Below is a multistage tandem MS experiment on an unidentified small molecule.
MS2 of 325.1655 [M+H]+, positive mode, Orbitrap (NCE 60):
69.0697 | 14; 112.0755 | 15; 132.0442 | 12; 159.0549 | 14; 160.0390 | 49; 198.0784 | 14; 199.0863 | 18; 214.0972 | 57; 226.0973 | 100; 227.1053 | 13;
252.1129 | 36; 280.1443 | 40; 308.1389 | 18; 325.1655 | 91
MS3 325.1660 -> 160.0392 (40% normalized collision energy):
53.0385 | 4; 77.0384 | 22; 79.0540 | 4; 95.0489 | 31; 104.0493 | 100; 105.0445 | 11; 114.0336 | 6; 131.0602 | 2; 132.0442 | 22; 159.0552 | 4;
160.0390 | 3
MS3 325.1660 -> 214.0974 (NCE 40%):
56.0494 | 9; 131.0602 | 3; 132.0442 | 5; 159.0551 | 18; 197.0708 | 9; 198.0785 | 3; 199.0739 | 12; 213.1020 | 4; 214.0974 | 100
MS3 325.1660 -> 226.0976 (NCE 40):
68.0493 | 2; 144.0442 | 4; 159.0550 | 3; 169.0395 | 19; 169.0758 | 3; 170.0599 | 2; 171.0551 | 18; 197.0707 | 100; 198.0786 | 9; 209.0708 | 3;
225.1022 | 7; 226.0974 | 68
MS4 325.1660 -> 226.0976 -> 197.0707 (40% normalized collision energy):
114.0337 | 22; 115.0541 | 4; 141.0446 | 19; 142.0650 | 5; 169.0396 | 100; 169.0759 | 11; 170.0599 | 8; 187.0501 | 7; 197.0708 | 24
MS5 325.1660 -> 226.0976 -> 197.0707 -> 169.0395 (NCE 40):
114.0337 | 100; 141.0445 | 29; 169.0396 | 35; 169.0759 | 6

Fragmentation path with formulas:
C18H21N4O2+ -(C6H9NO)-> C12H12N3O+
C18H21N4O2+ -(C5H9NO)-> C13H12N3O+ -(CH3N)-> C12H9N2O+ -(C2H4)-> C10H5N2O+
Question: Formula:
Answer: C18H20N4O2
Question: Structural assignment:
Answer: CCc1nc(N2CCC(C(N)=O)CC2)c2oc3ccccc3c2n1
